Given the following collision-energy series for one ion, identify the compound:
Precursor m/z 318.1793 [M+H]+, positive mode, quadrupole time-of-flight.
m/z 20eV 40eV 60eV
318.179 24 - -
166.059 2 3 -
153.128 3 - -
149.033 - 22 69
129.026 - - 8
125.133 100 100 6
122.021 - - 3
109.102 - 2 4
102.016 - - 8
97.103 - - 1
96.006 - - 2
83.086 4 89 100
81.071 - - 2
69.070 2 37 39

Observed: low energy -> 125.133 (C9H17+) base peak; high energy -> 83.086 (C6H11+) base peak.
{"formula": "C15H22F3N3O", "smiles": "CC1CCC(C)(C(=O)NCc2nc(C(F)(F)F)c[nH]2)C1(C)C"}
